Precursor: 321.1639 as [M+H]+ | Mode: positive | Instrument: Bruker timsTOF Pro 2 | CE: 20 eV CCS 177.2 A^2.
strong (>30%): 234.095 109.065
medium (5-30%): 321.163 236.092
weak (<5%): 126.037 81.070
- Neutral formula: C17H24N2O2S
- functional_groups: amide; tertiary amine; morpholine; thiophene
- Give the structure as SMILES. O=C(NCC(c1cccs1)N1CCOCC1)C1C2CCCC21
- Name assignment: N-[2-(morpholin-4-yl)-2-(thiophen-2-yl)ethyl]bicyclo[3.1.0]hexane-6-carboxamide
